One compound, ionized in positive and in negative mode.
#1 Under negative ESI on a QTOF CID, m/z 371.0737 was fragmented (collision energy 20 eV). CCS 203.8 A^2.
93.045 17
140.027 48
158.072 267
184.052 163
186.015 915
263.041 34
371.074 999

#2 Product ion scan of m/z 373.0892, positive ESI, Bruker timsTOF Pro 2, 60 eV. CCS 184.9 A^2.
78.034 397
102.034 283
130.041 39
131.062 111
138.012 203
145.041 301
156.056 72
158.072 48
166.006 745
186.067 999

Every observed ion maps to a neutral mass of 372.0810 from 371.0737 as [M-H]-; 372.0819 from 373.0892 as [M+H]+.
Based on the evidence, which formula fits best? C18H17ClN4OS. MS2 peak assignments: from the [M-H]- precursor, 186.015 C8H9ClNS-, 184.052 C10H6N3O-, 158.072 C9H8N3-, 140.027 C7H7ClN-. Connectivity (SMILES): n1ccccc1-n1ncc(C(=O)Nc2ccc(Cl)c(CSC)c2)c1C.
